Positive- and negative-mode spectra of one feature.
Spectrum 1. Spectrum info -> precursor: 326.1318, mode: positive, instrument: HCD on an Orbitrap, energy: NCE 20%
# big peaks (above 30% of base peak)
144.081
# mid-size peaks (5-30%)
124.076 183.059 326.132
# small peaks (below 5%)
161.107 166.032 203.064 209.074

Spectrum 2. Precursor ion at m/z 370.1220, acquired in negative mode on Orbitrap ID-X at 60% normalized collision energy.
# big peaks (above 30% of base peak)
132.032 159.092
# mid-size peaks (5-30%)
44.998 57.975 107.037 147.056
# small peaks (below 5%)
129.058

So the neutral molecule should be 325.1245 from 326.1318 as [M+H]+; 325.1238 from 370.1220 as [M+HCOO]-.
FORMULA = C18H19N3OS
FRAGMENTS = from the [M+HCOO]- precursor, 159.092 C10H11N2-; 107.037 C6H5NO-; 57.975 CNS-
SMILES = COc1ccc(NC(=S)NCCc2c[nH]c3ccccc23)cc1
